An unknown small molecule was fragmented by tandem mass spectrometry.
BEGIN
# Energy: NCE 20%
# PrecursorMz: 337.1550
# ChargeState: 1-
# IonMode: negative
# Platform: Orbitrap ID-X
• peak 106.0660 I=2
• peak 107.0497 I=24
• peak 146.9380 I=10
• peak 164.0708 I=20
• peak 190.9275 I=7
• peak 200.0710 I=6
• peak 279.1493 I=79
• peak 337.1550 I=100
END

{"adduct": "[M-H]-", "neutral_mass": "338.1630", "precursor_ion": "C20H21N2O3-", "fragments": "279.1493 C18H19N2O-; 164.0708 C9H10NO2-; 107.0497 C7H7O-", "formula": "C20H22N2O3", "smiles": "C(Oc1ccccc1C)C(=O)NCC1CC(=O)N(c2ccccc2)C1"}
